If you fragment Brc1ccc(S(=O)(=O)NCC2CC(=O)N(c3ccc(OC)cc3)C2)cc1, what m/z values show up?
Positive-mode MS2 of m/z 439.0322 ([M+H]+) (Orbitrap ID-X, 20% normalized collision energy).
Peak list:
137.0833;5% 220.1206;13% 379.0257;3% 439.0316;100%
